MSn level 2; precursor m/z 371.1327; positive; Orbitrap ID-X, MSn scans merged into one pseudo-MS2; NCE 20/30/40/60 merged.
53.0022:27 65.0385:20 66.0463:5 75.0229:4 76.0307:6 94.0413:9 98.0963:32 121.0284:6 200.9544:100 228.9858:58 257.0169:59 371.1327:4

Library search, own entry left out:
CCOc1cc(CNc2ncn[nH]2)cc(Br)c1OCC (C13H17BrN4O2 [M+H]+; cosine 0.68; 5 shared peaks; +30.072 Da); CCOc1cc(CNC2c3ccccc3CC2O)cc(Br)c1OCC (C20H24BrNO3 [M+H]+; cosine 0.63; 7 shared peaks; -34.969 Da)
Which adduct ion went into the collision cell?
[M+H]+
Elemental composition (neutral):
C17H27BrN2O2
Canonical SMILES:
CCOc1c(Br)cc(CNCC2CCNCC2)cc1OCC
